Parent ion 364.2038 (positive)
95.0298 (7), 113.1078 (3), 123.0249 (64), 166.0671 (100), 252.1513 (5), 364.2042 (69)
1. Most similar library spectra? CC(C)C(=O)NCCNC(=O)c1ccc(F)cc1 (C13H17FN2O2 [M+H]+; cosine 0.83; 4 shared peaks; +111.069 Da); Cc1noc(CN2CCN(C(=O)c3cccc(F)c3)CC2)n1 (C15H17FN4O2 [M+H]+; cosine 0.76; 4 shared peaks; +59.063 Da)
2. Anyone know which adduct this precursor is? [M+H]+
3. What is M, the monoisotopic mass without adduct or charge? 363.1958
4. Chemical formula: C19H26FN3O3
5. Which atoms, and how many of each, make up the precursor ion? C19H27FN3O3+
6. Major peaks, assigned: 252.1513 C13H19FN3O+; 166.0671 C9H9FNO+; 123.0249 C7H4FO+; 113.1078 C6H13N2+; 95.0298 C6H4F+
7. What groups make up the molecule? amide, tertiary amine, benzene ring, piperazine, aryl fluoride
8. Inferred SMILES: O=C(NCCN1CCN(C(=O)C2CCCOC2)CC1)c1ccccc1F
9. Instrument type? Bruker timsTOF Pro 2
10. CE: stepped 20/40/60 eV
11. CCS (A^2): 195.2
